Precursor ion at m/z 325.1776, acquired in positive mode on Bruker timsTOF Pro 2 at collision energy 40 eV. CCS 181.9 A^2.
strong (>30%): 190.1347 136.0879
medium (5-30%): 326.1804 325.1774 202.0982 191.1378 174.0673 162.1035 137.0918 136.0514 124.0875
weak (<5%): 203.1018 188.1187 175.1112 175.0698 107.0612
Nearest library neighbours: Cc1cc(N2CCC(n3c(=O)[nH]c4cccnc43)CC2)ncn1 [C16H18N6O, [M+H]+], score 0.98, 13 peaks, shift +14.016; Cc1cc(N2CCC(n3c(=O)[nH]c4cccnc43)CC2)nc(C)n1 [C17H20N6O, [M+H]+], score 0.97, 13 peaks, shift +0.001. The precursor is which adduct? [M+H]+. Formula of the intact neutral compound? C17H20N6O. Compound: 3-[1-(6-ethylpyrimidin-4-yl)piperidin-4-yl]-1H,2H,3H-imidazo[4,5-b]pyridin-2-one. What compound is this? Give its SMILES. CCc1cc(N2CCC(n3c(=O)[nH]c4cccnc43)CC2)ncn1.
